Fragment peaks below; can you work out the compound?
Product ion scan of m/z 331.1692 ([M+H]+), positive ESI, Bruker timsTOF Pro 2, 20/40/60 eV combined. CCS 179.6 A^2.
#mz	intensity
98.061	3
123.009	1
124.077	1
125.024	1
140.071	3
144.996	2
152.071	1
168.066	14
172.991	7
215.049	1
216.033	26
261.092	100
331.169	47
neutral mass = 330.1613
precursor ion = C15H27N2O4S+
fragments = 261.092 C10H17N2O4S+, 216.033 C8H10NO4S+, 172.991 C6H5O4S+
formula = C15H26N2O4S
rdbe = 4
groups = amide, sulfonamide, furan
smiles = CCN(C(=O)c1cc(S(=O)(=O)N(C)C)c(C)o1)C(C)C(C)C
